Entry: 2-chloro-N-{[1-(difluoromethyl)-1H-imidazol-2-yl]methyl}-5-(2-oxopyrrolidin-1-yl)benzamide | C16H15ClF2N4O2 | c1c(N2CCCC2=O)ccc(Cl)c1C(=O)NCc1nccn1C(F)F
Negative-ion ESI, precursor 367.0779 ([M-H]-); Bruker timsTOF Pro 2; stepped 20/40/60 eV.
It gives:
94.0407;0.03 [C4H4N3-]
106.0411;0.03 [C5H4N3-]
122.0366;0.06
172.0330;0.25 [C6H4F2N3O-]
237.0439;0.27 [C11H10ClN2O2-]
253.1191;0.02
299.0714;0.04
317.0815;1.00 [C15H14ClN4O2-]
327.0657;0.17 [C16H12ClN4O2-]
347.0718;0.19 [C16H13ClFN4O2-]
367.0782;0.92 [C16H14ClF2N4O2-]
CCS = 185.4
